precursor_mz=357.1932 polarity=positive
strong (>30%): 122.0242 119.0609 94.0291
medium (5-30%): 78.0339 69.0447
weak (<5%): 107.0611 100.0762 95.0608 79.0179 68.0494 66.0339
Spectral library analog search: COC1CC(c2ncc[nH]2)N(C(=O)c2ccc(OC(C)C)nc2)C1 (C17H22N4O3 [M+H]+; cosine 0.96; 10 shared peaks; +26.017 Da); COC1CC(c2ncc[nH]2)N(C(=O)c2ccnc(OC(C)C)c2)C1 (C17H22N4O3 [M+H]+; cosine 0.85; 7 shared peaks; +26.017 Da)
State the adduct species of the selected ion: [M+H]+
Monoisotopic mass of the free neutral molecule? 356.1848
Elemental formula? C19H24N4O3
What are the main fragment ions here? 122.0242 C6H4NO2+; 119.0609 C7H7N2+; 95.0608 C5H7N2+; 94.0291 C5H4NO+; 78.0339 C5H4N+; 69.0447 C3H5N2+; 66.0339 C4H4N+
Putative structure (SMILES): COC1CC(c2ncc[nH]2)N(C(=O)c2ccc(OC3CCCC3)nc2)C1
MS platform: Bruker timsTOF Pro 2
Which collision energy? 60 eV
Collision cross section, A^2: 196.1
